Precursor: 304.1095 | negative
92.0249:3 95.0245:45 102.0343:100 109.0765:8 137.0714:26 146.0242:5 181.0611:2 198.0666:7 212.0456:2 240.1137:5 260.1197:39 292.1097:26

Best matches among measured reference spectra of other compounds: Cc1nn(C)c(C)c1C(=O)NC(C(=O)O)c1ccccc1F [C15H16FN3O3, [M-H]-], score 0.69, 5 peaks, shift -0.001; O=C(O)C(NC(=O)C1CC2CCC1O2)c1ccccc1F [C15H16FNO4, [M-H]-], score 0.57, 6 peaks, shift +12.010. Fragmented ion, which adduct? [M-H]-. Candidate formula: C15H16FN3O3. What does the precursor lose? CO2 (carbon dioxide) to 260.1197. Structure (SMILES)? CC(C)n1ccc(C(=O)NC(C(=O)O)c2ccccc2F)n1. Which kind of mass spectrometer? Orbitrap ID-X. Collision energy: 20% (normalized).
